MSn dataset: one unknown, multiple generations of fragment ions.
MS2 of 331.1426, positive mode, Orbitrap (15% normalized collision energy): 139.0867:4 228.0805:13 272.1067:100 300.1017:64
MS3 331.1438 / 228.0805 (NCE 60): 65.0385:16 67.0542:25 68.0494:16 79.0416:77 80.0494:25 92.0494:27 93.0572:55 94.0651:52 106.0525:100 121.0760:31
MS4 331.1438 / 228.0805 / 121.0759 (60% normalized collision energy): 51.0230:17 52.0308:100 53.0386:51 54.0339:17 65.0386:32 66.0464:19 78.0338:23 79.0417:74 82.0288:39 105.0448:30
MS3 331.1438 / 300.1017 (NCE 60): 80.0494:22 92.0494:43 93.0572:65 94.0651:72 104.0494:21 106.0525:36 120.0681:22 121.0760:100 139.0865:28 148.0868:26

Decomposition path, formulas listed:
C13H23N4O4S+, minus C4H9NO2 gives C9H14N3O2S+, minus C2H5NO2S gives C7H9N2+
C13H23N4O4S+, minus CH5N gives C12H18N3O4S+
adduct: [M+H]+
formula: C13H22N4O4S
smiles: CCOCCNS(=O)(=O)c1cccc(N(C)CC(=O)NC)n1
